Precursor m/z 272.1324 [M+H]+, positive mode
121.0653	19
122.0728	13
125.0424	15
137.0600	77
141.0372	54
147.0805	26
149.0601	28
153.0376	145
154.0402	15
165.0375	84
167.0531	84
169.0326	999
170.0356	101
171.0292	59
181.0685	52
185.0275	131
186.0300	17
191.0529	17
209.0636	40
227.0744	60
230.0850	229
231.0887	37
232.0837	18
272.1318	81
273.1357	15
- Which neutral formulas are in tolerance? C13H21NO3S (+3.4 ppm), C12H24Cl2FN (-6.9 ppm), C7H22N5O2PS (+7.2 ppm); 15 CHNOPSFCl formulas within 10 ppm
- Identify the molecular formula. C13H21NO3S
- Neutral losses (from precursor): C3H6 (propene) to 230.0850
- Molecular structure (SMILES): CCCOc1cc(C)c(C)cc1S(=O)(=O)N(C)C
- Which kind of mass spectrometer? Bruker timsTOF Pro 2
- Energy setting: 20 eV
- Collision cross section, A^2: 158.9
